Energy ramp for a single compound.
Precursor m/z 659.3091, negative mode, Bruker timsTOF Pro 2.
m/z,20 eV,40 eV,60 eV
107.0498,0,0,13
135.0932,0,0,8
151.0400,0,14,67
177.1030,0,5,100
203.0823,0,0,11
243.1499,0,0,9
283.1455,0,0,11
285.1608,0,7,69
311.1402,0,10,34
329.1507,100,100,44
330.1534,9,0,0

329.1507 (C18H21N2O4-) dominates at low energy and 177.1030 (C10H13N2O-) at high energy.
ADDUCT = [2M-H]-
FRAGMENTS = 329.1507 C18H21N2O4-; 311.1402 C18H19N2O3-; 285.1608 C17H21N2O2-; 283.1455 C17H19N2O2-; 203.0823 C11H11N2O2-; 177.1030 C10H13N2O-; 151.0400 C8H7O3-; 107.0498 C7H7O-
FORMULA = C18H22N2O4
NAME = 6-[(3-acetamido-2,4-dimethylphenyl)carbamoyl]cyclohex-3-ene-1-carboxylic acid
SMILES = CC(=O)Nc1c(C)ccc(NC(=O)C2CC=CCC2C(=O)O)c1C
